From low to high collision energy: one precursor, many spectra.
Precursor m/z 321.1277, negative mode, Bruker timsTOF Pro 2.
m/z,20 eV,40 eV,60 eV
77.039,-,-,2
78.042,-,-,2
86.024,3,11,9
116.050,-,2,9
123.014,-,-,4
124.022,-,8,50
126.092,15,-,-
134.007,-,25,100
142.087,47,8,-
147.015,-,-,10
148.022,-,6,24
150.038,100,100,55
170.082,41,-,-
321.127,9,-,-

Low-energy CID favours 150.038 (C8H8NS-), whereas high-energy CID favours 134.007 (C7H4NS-).
- Adduct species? [M-H]-
- Interpreted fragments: 170.082 C8H12NO3-, 150.038 C8H8NS-, 148.022 C8H6NS-, 147.015 C8H5NS-, 142.087 C7H12NO2-, 134.007 C7H4NS-, 126.092 C7H12NO-, 124.022 C6H6NS-
- Molecular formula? C16H22N2O3S
- Any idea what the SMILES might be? CCC(C)N(CC(=O)O)CC(=O)N1CCSc2ccccc21
